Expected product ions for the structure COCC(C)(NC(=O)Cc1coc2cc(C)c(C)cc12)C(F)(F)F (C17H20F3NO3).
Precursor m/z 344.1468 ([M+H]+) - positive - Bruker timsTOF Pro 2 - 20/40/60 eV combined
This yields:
79.0355 (3), 91.0544 (11), 115.0548 (5), 116.0624 (11), 126.0530 (30), 129.0702 (3), 131.0860 (5), 158.0796 (42), 159.0813 (100), 312.1211 (7), 344.1475 (6)
